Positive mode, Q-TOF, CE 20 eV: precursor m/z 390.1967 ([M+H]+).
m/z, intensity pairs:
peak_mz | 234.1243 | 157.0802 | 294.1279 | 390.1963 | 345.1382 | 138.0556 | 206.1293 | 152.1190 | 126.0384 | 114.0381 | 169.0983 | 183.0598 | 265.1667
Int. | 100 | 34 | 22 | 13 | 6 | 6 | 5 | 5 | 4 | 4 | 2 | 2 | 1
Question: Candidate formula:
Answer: C19H27N5O2S
Question: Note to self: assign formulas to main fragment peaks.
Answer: 345.1382 C17H21N4O2S+; 294.1279 C14H20N3O2S+; 234.1243 C12H16N3O2+; 206.1293 C11H16N3O+; 157.0802 C7H13N2S+; 152.1190 C8H14N3+; 138.0556 C7H8NO2+; 126.0384 C6H8NS+
Question: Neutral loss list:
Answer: C2H7N (dimethylamine or ethylamine) to 345.1382
Question: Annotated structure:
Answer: CCN1C(=O)CC(C(=O)N(C)CCc2ncc(C)s2)C1c1cnn(C)c1C
